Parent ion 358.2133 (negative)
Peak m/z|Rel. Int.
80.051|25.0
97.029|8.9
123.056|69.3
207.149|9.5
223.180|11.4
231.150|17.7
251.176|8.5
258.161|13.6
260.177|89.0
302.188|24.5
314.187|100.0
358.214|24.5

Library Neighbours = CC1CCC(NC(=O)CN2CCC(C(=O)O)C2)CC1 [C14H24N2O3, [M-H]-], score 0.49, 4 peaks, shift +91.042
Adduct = [M-H]-
Formula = C20H29N3O3
Fragments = 314.187 C18H24N3O2-; 302.188 C17H24N3O2-; 260.177 C15H22N3O-; 258.161 C15H20N3O-; 231.150 C14H19N2O-; 223.180 C13H23N2O-; 123.056 C6H7N2O-; 80.051 C5H6N-
Groups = amide; alcohol; piperidine; pyrrolidine
Smiles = Cc1cc[nH]c1C(=O)N1CCC2(CC1)CC(C)N(C(=O)C1CC(O)C1)C2
Instrument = Bruker timsTOF Pro 2
Collision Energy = 40 eV
Ccs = 186.5
